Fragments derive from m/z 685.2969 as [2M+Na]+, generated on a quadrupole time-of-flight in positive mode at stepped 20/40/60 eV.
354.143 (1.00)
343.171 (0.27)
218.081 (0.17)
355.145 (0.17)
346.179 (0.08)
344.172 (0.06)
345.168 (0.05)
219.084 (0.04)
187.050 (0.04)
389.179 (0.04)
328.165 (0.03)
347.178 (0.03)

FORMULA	C17H21N3O4
FRAGMENTS	354.143 C17H21N3NaO4+, 187.050 C10H7N2O2+
RDBE	9
SMILES	COc1cccn2ncc(C(=O)N3CC(C)(C)OC4COCC43)c12
